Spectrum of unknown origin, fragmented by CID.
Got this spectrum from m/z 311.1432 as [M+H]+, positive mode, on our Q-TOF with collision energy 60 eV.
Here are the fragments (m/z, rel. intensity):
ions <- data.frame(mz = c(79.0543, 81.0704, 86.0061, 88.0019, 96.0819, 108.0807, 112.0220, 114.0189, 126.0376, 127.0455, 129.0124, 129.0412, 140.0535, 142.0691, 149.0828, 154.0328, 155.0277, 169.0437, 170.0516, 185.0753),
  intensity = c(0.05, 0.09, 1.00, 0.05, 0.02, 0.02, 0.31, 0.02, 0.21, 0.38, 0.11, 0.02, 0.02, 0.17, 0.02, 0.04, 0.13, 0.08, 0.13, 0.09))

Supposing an [M+H]+ ion, M works out to 311.1432 - 1.0073 = 310.1359 Da.
Q: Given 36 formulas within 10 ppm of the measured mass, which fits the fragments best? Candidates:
C15H22N2O3S +2.6 ppm, 96%
C9H23N6O2PS +5.9 ppm, 97%
C8H19FN8O2S +7.6 ppm, 98%
Equal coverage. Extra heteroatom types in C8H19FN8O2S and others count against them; C15H22N2O3S stands (+2.6 ppm, RDBE 6).
Identify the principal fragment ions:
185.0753 C8H13N2OS+, loss of C7H10O2
170.0516 C7H10N2OS+, loss of C8H13O2
155.0277 C6H7N2OS+, loss of C9H16O2
142.0691 C7H12NS+, loss of C8H11NO3
129.0124 C4H5N2OS+, loss of C11H18O2
127.0455 C6H9NS+, loss of C9H14NO3
126.0376 C6H8NS+, loss of C9H15NO3
86.0061 C3H4NS+, loss of C12H19NO3
81.0704 C6H9+, loss of C9H14N2O3S
Here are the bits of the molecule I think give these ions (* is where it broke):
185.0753 *NC(=O)c1cnc(C(C)(C)C)s1
142.0691 *c1cnc(C(C)(C)C)s1
129.0124 *NC(=O)c1cnc(*)s1
86.0061 *c1cnc(*)s1
Formula C15H22N2O3S - structure C(=O)(NC1(C(=O)O)CCCCC1)c1cnc(C(C)(C)C)s1.
